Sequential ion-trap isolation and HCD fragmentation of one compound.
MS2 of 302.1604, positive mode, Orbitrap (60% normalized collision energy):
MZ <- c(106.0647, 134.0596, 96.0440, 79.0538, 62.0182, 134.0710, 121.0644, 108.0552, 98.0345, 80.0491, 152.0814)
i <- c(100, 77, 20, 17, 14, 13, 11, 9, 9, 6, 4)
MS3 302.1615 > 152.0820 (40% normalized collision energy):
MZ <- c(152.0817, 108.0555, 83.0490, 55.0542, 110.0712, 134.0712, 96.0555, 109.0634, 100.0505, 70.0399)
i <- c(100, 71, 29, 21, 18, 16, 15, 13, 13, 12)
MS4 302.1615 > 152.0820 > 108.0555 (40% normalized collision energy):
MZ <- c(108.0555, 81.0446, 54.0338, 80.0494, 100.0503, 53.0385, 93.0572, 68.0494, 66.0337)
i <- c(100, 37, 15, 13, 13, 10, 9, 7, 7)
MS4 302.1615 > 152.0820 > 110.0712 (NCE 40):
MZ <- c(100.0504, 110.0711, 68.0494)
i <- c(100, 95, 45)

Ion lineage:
C15H20N5O2+ -(C8H10N2O)-> C7H10N3O+ -(C2H4O)-> C5H6N3+
C15H20N5O2+ -(C8H10N2O)-> C7H10N3O+ -(C2H2O)-> C5H8N3+
ADDUCT: [M+H]+
FORMULA: C15H19N5O2
SMILES: CCc1cnccc1C(=O)NCC1CCC(c2ncn[nH]2)O1
